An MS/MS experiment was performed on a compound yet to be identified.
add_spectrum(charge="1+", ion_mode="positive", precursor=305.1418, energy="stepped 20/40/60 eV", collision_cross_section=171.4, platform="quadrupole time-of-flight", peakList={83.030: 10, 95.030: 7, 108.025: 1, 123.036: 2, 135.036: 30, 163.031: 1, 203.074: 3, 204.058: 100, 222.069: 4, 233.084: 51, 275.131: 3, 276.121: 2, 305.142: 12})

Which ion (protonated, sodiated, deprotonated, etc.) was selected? [M+H]+
Neutral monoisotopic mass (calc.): 304.1336
Composition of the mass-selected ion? C15H18FN4O2+
Annotate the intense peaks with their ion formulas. 275.131 C14H16FN4O+, 233.084 C11H10FN4O+, 204.058 C10H7FN3O+, 95.030 C6H4F+
Can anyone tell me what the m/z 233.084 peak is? C11H10FN4O+
Annotated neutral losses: CH2O (formaldehyde) to 275.131
Give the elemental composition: C15H17FN4O2
What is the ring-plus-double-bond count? 9
Structural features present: amide, benzene ring, aryl fluoride
Give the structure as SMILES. Cc1nc(C(=O)N2COCC2(C)C)nn1-c1ccc(F)cc1
